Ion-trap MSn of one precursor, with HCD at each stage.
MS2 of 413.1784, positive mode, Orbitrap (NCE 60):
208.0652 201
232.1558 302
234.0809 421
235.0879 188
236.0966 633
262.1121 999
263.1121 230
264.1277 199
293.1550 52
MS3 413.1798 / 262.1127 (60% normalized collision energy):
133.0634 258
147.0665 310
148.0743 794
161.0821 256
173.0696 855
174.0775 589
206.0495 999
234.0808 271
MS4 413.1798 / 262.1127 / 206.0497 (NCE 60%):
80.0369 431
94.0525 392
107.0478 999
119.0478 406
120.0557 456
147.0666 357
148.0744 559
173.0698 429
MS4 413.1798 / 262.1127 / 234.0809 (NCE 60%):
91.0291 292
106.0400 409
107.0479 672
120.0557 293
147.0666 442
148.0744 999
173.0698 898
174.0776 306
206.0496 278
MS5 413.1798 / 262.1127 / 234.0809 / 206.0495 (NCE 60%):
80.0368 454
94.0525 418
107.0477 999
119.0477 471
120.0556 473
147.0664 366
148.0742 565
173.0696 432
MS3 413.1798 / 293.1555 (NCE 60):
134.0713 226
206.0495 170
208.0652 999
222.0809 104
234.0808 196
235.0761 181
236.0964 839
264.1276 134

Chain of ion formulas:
C17H29N6O2S2+, minus C5H13NO2S gives C12H16N5S+, minus C4H8 gives C8H8N5S+
C17H29N6O2S2+, minus C5H13NO2S gives C12H16N5S+, minus C2H4 gives C10H12N5S+, minus C2H4 gives C8H8N5S+
C17H29N6O2S2+, minus C4H8O2S gives C13H21N6S+
- Which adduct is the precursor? [M+H]+
- Which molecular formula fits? C17H28N6O2S2
- What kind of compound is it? Organosulfur compounds > Thioethers > Aryl thioethers
- Please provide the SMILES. CCCCS(=O)(=O)N1CCc2c(c(-c3nnc(SCC)n3CC)nn2C)C1
